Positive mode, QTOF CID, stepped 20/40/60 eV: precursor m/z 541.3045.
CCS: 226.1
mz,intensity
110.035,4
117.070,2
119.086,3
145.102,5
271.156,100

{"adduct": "[2M+H]+", "formula": "C15H18N4O", "fragments": "271.156 C15H19N4O+; 145.102 C11H13+; 110.035 C4H4N3O+", "name": "3-(1-methyl-1H-1,2,4-triazole-3-carbonyl)-1,2,3,4,5,6-hexahydro-3-benzazocine", "smiles": "n1(C)cnc(C(=O)N2CCCc3ccccc3CC2)n1"}
